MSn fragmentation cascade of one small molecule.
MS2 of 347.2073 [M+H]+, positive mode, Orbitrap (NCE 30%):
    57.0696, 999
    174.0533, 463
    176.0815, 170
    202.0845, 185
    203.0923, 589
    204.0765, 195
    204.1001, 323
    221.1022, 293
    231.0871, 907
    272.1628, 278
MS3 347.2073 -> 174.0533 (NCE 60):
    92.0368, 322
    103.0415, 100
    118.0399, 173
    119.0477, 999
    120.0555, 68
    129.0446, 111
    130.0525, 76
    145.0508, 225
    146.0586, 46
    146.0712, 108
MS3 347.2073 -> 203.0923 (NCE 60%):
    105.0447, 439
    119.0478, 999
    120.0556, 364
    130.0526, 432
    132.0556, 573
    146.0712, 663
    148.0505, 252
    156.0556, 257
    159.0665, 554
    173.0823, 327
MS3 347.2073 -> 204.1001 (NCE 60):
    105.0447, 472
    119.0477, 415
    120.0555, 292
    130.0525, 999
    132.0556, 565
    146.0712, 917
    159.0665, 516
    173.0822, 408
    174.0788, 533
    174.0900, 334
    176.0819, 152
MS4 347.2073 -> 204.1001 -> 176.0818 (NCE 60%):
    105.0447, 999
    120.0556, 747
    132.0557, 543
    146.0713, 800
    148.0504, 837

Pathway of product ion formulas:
C18H27N4O3+ -(C10H21O2)-> C8H6N4O+
C18H27N4O3+ -(C8H16O2)-> C10H11N4O+
C18H27N4O3+ -(C8H15O2)-> C10H12N4O+ -(CH2N)-> C9H10N3O+
Formula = C18H26N4O3
Smiles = CCCCC(CC)C(=O)Nc1ccc(N2CCOCC2)c2nonc12
Name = 2-ethyl-N-[7-(4-morpholinyl)-2,1,3-benzoxadiazol-4-yl]hexanamide
